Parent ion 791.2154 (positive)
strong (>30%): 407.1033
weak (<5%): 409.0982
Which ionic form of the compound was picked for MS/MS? [2M+Na]+. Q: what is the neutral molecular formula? C20H20N2O4S. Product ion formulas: 407.1033 C20H20N2NaO4S+. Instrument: Bruker timsTOF Pro 2. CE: 40 eV. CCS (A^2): 272.3.
